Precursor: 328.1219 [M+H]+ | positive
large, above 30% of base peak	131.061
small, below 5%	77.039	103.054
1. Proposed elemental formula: C18H18ClN3O
2. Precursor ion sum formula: C18H19ClN3O+
3. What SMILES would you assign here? [nH]1ncc2ccc(CN3CCOC(c4cccc(Cl)c4)C3)cc12
4. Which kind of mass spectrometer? Bruker timsTOF Pro 2
5. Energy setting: 40 eV
6. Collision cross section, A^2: 184.3
